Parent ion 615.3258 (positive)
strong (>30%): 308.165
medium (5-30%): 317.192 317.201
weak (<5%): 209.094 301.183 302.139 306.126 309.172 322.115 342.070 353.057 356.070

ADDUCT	[2M+H]+
NEUTRAL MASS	307.1584
FORMULA	C17H22FNO3
PRECURSOR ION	C34H45F2N2O6+
INSTRUMENT	Bruker timsTOF Pro 2
COLLISION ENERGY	20 eV
CCS	243.3
